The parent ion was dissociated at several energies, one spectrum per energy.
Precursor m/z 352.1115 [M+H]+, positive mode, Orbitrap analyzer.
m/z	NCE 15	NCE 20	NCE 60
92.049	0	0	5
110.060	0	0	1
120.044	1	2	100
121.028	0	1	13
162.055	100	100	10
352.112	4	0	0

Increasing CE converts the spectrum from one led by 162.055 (C9H8NO2+) to one led by 120.044 (C7H6NO+).
Which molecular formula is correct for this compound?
C19H17N3O2S
What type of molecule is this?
Benzene and substituted derivatives / Anilides
Molecular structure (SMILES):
CC(=O)Nc1ccc(C(=O)Nc2cc(-c3cccs3)ccc2N)cc1
